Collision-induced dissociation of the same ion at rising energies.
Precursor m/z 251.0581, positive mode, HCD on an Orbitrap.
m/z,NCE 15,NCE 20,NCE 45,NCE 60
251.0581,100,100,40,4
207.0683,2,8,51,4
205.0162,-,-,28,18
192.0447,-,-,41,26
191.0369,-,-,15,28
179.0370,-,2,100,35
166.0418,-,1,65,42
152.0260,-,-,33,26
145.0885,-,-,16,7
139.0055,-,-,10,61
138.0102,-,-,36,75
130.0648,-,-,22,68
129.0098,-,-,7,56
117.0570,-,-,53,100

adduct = [M+H]+
fragments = 207.0683 C11H12ClN2+, 205.0162 C10H6ClN2O+, 192.0447 C10H9ClN2+, 191.0369 C10H8ClN2+, 179.0370 C9H8ClN2+
formula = C12H11ClN2O2
smiles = CCc1c(C(=O)O)cnn1-c1ccc(Cl)cc1
